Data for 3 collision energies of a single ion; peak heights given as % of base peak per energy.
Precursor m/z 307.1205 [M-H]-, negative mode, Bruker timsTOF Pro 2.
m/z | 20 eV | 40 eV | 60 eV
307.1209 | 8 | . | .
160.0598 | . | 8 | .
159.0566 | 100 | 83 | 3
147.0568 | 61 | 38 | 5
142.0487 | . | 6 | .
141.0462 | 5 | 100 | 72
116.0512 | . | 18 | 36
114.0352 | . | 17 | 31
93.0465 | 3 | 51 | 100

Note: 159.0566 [C9H7N2O-] is the top peak at low CE, replaced by 93.0465 [C5H5N2-] once the energy is high.
What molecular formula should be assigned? C17H16N4O2
Annotated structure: c1cc2cccc(C(=O)NCCC(=O)Nc3ccncc3)c2[nH]1
